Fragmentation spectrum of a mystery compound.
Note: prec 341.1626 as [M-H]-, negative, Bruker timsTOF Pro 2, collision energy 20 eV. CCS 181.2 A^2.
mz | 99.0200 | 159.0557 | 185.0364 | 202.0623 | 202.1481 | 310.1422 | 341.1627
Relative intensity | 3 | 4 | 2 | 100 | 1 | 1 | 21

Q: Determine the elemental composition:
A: C18H22N4O3
Q: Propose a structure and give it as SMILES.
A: N#Cc1ccc(C(=O)NCC(=O)NCCC(=O)N2CCCCC2)cc1
